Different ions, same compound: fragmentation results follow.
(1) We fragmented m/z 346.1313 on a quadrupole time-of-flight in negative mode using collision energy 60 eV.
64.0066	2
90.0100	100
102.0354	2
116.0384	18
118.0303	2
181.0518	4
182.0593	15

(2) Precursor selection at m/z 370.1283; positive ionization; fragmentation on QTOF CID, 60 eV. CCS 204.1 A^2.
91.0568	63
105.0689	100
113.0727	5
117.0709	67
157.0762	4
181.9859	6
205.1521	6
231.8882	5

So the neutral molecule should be 347.1386 from 346.1313 as [M-H]-, 347.1391 from 370.1283 as [M+Na]+.
1. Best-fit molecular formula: C19H17N5O2
2. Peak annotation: from the [M-H]- precursor, 181.0518 C10H5N4-, 90.0100 C4N3-
3. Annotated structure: COc1ccccc1CNC(=O)c1ccc(-n2ncc(C#N)c2N)cc1
